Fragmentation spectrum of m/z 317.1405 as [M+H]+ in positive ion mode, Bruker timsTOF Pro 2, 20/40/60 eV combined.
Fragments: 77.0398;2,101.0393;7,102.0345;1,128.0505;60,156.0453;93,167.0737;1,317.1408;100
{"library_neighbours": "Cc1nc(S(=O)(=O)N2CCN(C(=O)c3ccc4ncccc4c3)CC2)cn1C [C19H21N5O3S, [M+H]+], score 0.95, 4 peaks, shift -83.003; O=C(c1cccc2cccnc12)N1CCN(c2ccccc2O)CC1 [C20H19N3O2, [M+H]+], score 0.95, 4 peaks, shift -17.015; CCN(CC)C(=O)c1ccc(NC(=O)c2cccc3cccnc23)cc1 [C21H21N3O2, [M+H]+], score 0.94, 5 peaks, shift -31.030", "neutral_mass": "316.1324", "candidate_formulas": "C16H17FN4O2 (-1.0 ppm), C19H16N4O (+2.6 ppm), C15H21FO6 (+3.2 ppm), C10H22ClFN4O4 (+5.9 ppm); 46 CHNOPSFCl formulas within 10 ppm", "formula": "C19H16N4O", "precursor_ion": "C19H17N4O+", "smiles": "CCn1c(NC(=O)c2cccc3cccnc23)nc2ccccc21"}
